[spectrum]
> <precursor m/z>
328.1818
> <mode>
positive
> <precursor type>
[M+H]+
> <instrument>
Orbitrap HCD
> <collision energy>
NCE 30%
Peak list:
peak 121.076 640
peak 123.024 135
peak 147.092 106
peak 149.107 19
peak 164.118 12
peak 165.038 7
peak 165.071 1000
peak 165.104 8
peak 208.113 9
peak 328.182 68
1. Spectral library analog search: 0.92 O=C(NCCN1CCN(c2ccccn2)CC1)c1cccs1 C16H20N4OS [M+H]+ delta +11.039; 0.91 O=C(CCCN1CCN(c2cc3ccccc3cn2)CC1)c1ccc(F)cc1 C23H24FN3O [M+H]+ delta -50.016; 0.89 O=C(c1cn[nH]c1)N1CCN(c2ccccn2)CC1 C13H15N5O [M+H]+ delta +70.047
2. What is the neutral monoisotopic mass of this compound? 327.1747
3. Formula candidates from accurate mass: C19H22FN3O (-0.5 ppm), C9H20F3N9O (+0.7 ppm), C11H26FN5O3S (+1.5 ppm), C14H22F5N3 (+3.5 ppm), C14H31ClNO3P (+4.6 ppm); 15 CHNOPSFCl formulas within 5 ppm
4. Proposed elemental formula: C19H22FN3O
5. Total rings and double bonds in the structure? 10
6. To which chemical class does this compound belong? Organooxygen compounds / Carbonyl compounds
7. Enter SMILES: O=C(CCCN1CCN(c2ccccn2)CC1)c1ccc(F)cc1
8. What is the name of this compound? Azaperone
